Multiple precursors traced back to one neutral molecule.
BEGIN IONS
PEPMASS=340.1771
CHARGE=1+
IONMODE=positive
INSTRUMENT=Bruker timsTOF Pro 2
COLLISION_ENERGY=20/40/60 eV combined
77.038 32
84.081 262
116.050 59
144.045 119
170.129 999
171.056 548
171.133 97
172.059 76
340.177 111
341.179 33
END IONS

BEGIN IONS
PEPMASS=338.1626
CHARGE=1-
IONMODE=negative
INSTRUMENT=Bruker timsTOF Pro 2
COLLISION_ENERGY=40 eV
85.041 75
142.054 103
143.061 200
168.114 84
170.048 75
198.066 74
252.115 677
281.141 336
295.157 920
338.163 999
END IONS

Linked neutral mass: 339.1698 from 340.1771 as [M+H]+; 339.1699 from 338.1626 as [M-H]-
Question: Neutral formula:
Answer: C18H21N5O2
Question: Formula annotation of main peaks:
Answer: from the [M-H]- precursor, 295.157 C17H19N4O-, 281.141 C16H17N4O-, 252.115 C15H14N3O-, 143.061 C9H7N2-, 142.054 C9H6N2-
Question: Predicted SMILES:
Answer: O=C(c1c[nH]nc1-c1ccccc1)N1CCCC(N2CCNC2=O)C1
